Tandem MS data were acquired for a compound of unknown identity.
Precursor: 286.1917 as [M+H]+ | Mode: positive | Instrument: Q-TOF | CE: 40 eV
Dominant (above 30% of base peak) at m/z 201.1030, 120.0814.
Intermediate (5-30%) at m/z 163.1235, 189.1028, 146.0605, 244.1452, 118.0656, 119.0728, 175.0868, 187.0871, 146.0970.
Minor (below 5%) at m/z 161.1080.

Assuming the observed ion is [M+H]+, M is 286.1917 - 1.0073 = 285.1844 Da.
10 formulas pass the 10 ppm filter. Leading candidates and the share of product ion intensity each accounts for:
C9H25ClFN7 +0.1 ppm, 51%
C17H23N3O +1.1 ppm, 97%
C7H21F2N9O +2.5 ppm, 95%
Parsimony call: C17H23N3O (+1.1 ppm, RDBE 8) beats C7H21F2N9O, which covers the fragments equally but needs more heteroatom kinds.
Fragment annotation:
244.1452 C14H18N3O+, loss of propene (C3H6)
201.1030 C12H13N2O+, loss of C5H11N
189.1028 C11H13N2O+, loss of C6H11N
175.0868 C10H11N2O+, loss of C7H13N
163.1235 C10H15N2+, loss of C7H9NO
146.0605 C9H8NO+, loss of C8H16N2
120.0814 C8H10N+, loss of C9H14N2O
119.0728 C8H9N+, loss of C9H15N2O
118.0656 C8H8N+, loss of C9H16N2O
Compound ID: N-(prop-2-yn-1-yl)-4-[4-(propan-2-yl)piperazin-1-yl]benzamide; molecular formula C17H23N3O; SMILES C#CCNC(=O)c1ccc(N2CCN(C(C)C)CC2)cc1
